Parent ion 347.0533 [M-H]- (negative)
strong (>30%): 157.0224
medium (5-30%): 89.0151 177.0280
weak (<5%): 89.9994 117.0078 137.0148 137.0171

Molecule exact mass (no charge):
348.0601
Neutral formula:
C13H12ClF3N4O2
Note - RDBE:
8
SMILES:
Cc1nn(CC(=O)Nc2cc(C(F)(F)F)c[nH]c2=O)c(C)c1Cl
Known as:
2-(4-chloro-3,5-dimethyl-1H-pyrazol-1-yl)-N-[2-oxo-5-(trifluoromethyl)-1,2-dihydropyridin-3-yl]acetamide
Which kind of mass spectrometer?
Bruker timsTOF Pro 2
Collision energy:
60 eV
Collision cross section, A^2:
175.8
